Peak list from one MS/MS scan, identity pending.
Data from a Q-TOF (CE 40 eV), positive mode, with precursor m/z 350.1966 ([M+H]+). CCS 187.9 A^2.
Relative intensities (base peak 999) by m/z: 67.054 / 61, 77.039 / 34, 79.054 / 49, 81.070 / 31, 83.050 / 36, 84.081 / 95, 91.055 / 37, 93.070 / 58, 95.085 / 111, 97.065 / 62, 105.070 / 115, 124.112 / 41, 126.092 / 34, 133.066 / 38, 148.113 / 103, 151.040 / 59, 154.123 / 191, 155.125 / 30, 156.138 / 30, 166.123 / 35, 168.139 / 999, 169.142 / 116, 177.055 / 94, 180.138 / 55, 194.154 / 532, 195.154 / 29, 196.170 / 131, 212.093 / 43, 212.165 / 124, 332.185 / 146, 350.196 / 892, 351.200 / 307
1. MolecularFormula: C19H27NO5
2. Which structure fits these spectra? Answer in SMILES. CC1CC2(CCOCC2)CN1CC(O)COc1ccc(C(=O)O)cc1
